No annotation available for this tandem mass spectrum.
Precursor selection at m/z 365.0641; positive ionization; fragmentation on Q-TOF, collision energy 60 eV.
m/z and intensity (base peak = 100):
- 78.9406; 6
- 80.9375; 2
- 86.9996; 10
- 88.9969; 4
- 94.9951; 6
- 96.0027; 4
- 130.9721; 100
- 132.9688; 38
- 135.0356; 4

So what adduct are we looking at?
[M+H]+
Exact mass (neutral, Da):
364.0561
Precursor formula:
C16H15ClFN4OS+
Main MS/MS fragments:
130.9721 C5H4ClS+, 94.9951 C5H3S+
Peak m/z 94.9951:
C5H3S+
The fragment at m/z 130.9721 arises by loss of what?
C11H11FN4O
Candidate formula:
C16H14ClFN4OS
IHD?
11
What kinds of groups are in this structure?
amide, benzene ring, thiophene, aryl fluoride, aryl chloride
Tentative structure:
Cc1nc(C(=O)N(C)Cc2ccc(Cl)s2)nn1-c1ccc(F)cc1
Name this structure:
N-[(5-chlorothiophen-2-yl)methyl]-1-(4-fluorophenyl)-N,5-dimethyl-1H-1,2,4-triazole-3-carboxamide
